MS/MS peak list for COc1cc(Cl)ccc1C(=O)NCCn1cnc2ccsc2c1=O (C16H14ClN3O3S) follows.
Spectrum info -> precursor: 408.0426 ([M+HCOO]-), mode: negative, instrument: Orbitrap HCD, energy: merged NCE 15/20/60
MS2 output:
Strong [above 30% of base peak]: 44.998 150.996 [C8H4ClO-] | Medium [5-30%]: 362.035 | Weak [below 5%]: 107.990
